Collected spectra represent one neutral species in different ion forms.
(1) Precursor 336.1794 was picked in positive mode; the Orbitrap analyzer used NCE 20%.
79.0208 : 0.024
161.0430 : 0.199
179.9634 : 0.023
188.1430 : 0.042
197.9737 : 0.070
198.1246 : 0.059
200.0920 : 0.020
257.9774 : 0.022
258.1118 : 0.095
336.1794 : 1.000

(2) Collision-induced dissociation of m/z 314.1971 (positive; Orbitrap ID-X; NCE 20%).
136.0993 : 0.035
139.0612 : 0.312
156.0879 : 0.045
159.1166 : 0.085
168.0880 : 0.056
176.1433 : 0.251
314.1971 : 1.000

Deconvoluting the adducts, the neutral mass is 313.1902 from 336.1794 as [M+Na]+; 313.1898 from 314.1971 as [M+H]+.
What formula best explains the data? C17H23N5O
For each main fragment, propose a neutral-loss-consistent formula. from the [M+H]+ precursor, 176.1433 C12H18N+; 168.0880 C6H10N5O+; 159.1166 C12H15+; 156.0879 C5H10N5O+; 139.0612 C5H7N4O+
What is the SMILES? Cc1ccc(C2CCN(C(=O)Nc3nc(C)n(C)n3)C2)c(C)c1
